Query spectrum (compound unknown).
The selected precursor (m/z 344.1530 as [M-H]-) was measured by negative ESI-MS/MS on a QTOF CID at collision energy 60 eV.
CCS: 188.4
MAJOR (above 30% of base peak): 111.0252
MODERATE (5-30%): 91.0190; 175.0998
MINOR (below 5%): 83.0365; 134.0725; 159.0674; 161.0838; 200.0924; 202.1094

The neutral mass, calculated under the [M-H]- assumption, is 344.1530 + 1.0073 = 345.1603 Da.
Mass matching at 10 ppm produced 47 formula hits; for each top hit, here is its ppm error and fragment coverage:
C17H20FN5O2 +0.5 ppm, 100%
C20H19N5O +3.8 ppm, 100%
C15H19F4N5 +7.6 ppm, 100%
Explained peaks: C17H20FN5O2 ties C20H19N5O. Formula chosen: C17H20FN5O2 (+0.5 ppm, RDBE 10).
Top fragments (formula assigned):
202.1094 C10H12N5-, loss of C7H7FO2
161.0838 C8H9N4-, loss of C9H10FNO2
159.0674 C8H7N4-, loss of C9H12FNO2
111.0252 C6H4FO-, loss of C11H15N5O
91.0190 C6H3O-, loss of C11H16FN5O
Q: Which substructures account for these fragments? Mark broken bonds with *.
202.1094 *C(*)CNc1cc(C(C)C)nc2ncnn12
161.0838 *c1cc(C(C)C)nc2ncnn12
159.0674 *c1cc(C(C)C)nc2ncnn12
111.0252 *Oc1cccc(F)c1
With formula C17H20FN5O2, the structure that explains the spectrum is CC(C)c1cc(NCC(O)COc2cccc(F)c2)n2ncnc2n1.
